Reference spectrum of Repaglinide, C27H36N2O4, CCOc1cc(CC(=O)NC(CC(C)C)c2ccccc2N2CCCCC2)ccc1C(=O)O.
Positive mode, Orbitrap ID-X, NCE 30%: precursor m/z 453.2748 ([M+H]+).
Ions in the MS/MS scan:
major: 86.096 [C5H12N+],162.128 [C11H16N+],230.191 [C16H24N+]. minor: 292.155 [C16H22NO4+].
